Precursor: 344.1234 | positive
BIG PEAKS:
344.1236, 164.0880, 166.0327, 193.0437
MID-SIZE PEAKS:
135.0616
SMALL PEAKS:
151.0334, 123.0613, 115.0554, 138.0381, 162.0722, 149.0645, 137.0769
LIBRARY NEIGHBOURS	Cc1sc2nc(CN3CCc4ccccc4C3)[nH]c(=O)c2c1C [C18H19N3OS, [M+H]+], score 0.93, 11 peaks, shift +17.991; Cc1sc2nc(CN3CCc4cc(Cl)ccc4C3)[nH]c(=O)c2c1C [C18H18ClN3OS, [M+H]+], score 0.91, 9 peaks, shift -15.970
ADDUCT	[M+H]+
CANDIDATE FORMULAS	C18H18FN3OS (+1.9 ppm), C18H21N3S2 (-4.6 ppm), C13H13N9O3 (+5.8 ppm); 70 CHNOPSFCl formulas within 10 ppm
FORMULA	C18H18FN3OS
FRAGMENTS	193.0437 C9H9N2OS+, 164.0880 C10H11FN+, 135.0616 C9H8F+
GROUPS	tertiary amine; benzene ring; thiophene; pyrimidine; aryl fluoride
SMILES	Cc1sc2nc(CN3CCc4ccc(F)cc4C3)[nH]c(=O)c2c1C
INSTRUMENT	Bruker timsTOF Pro 2
COLLISION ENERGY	20/40/60 eV combined
CCS	182.8
